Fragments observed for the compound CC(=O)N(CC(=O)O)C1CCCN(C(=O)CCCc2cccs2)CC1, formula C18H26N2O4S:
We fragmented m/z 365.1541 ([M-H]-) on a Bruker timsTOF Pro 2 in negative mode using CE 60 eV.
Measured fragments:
72.0457	368
94.0662	142
96.0041	927
97.0119	760
112.0759	36
134.0584	38
140.1085	146
165.1057	23
167.1207	34
168.0517	24
169.1355	169
171.1137	999
181.1352	29
Collision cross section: 196.6
